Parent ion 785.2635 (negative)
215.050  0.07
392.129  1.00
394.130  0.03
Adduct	[2M-H]-
Formula	C18H23N3O5S
Fragments	392.129 C18H22N3O5S-, 215.050 C8H11N2O3S-
Smiles	CC(C)(C(=O)O)c1ccc(NS(=O)(=O)c2cnn(C3CCOCC3)c2)cc1
Instrument	Bruker timsTOF Pro 2
Collision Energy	20 eV
Ccs	258.0
